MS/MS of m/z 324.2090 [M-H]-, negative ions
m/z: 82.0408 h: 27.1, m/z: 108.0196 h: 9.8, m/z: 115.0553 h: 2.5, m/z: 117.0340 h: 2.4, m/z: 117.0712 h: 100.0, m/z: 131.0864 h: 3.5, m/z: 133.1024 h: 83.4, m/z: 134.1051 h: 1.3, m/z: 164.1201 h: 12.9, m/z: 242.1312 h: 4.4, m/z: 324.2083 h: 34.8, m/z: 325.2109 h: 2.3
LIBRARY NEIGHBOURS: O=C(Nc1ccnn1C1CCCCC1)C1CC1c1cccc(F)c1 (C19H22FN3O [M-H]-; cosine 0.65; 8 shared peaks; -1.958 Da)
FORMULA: C20H27N3O
FRAGMENTS: 164.1201 C9H14N3-; 133.1024 C10H13-; 117.0712 C9H9-; 108.0196 C4H2N3O-; 82.0408 C3H4N3-
SMILES: CC(C)C(C(=O)Nc1ccn(C2CCCCC2)n1)c1ccccc1
INSTRUMENT: Bruker timsTOF Pro 2
COLLISION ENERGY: 40 eV
CCS: 184.6
